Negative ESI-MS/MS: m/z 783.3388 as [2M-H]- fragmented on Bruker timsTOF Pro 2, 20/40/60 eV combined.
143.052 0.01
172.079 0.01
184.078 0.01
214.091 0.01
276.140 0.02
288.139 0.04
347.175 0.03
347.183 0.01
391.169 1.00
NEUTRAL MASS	392.1736
FORMULA	C23H24N2O4
RDBE	13
SMILES	CC(=O)N1CCc2ccccc2C1CC(=O)N1CCc2c(cccc2C(=O)O)C1
